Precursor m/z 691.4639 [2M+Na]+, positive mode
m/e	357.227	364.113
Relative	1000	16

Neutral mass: 334.2369. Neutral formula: C18H30N4O2. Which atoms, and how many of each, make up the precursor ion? C36H60N8NaO4+. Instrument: Bruker timsTOF Pro 2. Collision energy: 40 eV. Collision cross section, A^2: 254.9.
